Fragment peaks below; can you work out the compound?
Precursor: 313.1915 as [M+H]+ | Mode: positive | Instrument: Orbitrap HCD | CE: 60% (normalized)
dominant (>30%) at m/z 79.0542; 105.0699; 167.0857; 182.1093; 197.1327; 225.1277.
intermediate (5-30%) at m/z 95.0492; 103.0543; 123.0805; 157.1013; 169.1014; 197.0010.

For [M+H]+ the neutral molecule weighs 313.1915 - 1.0073 = 312.1842.
Exam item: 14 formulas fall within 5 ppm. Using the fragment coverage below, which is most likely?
C19H24N2O2 +1.4 ppm, 97%
C16H25FN2O3 -2.2 ppm, 45%
C17H29O3P -3.9 ppm, 45%
C14H25ClN6 +4.2 ppm, 50%
m/z 197.1327 unexplained by C14H25ClN6; explained by C19H24N2O2 as C15H17+.
Chosen: C19H24N2O2. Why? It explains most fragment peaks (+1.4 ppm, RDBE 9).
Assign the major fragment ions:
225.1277 C16H17O+, loss of C3H8N2O
197.1327 C15H17+, loss of C4H8N2O2
182.1093 C14H14+, loss of C5H11N2O2
105.0699 C8H9+, loss of C11H16N2O2
79.0542 C6H7+, loss of C13H18N2O2
Assign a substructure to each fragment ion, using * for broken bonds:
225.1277 *Cc1ccc(Oc2cc(C)cc(C)c2)c(C)c1
105.0699 *c1cc(C)cc(C)c1
The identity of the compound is Cc1cc(C)cc(Oc2ccc(CNC(=O)C(C)N)cc2C)c1, formula C19H24N2O2.
Note: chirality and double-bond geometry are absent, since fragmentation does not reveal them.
